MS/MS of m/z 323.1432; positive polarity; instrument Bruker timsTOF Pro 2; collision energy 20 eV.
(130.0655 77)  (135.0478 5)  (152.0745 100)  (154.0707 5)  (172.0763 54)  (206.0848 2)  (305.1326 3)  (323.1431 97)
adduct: [M+H]+
formula: C16H22N2O3S
precursor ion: C16H23N2O3S+
smiles: CCS(=O)(=O)CC(C)NC(=O)CCn1ccc2ccccc21
name: N-[1-(ethanesulfonyl)propan-2-yl]-3-(1H-indol-1-yl)propanamide
